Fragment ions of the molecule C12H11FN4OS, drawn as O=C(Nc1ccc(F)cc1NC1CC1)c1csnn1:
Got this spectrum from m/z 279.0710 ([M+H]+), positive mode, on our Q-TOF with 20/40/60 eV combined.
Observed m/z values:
#Ion m/z, Relative [%]
84.974, 96
98.040, 22
122.040, 19
125.051, 25
135.048, 19
137.051, 67
149.052, 100
150.061, 48
165.083, 36
167.099, 52
177.047, 72
189.046, 16
189.083, 17
199.067, 17
203.062, 17
217.078, 31
